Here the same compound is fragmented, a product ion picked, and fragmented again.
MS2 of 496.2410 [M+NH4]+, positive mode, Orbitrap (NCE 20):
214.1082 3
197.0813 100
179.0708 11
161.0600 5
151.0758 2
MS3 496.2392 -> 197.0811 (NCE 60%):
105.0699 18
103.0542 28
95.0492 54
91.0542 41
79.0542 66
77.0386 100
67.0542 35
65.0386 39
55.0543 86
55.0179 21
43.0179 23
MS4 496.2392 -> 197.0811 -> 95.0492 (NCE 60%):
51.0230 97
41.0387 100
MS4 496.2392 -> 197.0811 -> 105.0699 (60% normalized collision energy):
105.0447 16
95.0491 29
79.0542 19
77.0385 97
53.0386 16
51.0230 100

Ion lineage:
C21H38NO12+ -(C11H25NO8)-> C10H13O4+ -(C4H6O3)-> C6H7O+
C21H38NO12+ -(C11H25NO8)-> C10H13O4+ -(C2H4O4)-> C8H9+
Q: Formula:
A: C21H34O12
Q: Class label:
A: Lipids and lipid-like molecules > Prenol lipids > Terpene glycosides
Q: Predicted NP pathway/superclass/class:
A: Terpenoids; Monoterpenoids
Q: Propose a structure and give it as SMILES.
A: CC(C)CC(=O)OC1OC=C(COC2OC(CO)C(O)C(O)C2O)C2CC(O)C(O)(CO)C12
Q: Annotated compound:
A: Kanokoside B
Q: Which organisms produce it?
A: Viburnum suspensum, Viburnum tinus
